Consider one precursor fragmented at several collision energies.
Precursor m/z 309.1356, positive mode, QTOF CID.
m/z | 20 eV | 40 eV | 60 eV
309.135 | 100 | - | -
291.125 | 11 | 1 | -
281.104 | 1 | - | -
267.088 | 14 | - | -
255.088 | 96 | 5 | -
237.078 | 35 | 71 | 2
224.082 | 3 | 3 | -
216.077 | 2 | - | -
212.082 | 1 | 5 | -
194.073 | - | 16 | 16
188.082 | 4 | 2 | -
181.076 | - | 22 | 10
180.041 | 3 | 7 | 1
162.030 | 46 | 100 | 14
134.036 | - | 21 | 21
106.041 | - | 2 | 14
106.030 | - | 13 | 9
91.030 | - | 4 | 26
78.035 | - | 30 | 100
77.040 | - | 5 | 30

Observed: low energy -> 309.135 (C17H17N4O2+) base peak; high energy -> 78.035 (C5H4N+) base peak.
Adduct: [M+H]+
Fragments: 291.125 C17H15N4O+; 267.088 C14H11N4O2+; 255.088 C13H11N4O2+; 237.078 C13H9N4O+; 162.030 C7H4N3O2+; 134.036 C6H4N3O+; 106.041 C5H4N3+; 78.035 C5H4N+
Formula: C17H16N4O2
Smiles: O=C(c1cccn2c(=O)[nH]nc12)N(CC1CC1)c1ccccc1
